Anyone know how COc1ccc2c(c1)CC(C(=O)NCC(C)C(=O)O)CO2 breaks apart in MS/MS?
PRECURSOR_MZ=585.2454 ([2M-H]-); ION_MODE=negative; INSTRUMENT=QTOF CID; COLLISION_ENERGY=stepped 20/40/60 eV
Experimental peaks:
mz & rel. int. & Ion \\
292.1196 & 100 & C15H18NO5- \\
206.0825 & 13 & C11H12NO3- \\
191.0590 & 8 & C10H9NO3- \\
102.0560 & 8 & C4H8NO2- \\
148.0532 & 6 & C9H8O2- \\
163.0766 & 5 & C10H11O2- \\
